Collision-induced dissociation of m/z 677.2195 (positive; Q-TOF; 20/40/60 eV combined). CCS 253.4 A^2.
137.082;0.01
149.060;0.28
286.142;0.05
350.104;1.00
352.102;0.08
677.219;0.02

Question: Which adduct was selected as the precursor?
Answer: [2M+Na]+
Question: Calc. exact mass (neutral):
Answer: 327.1140
Question: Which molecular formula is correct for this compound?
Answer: C15H21NO5S
Question: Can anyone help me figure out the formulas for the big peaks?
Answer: 350.104 C15H21NNaO5S+; 149.060 C9H9O2+
Question: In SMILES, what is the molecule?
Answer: CCN(CC)C(=O)CS(=O)(=O)Cc1cccc2c1OCCO2
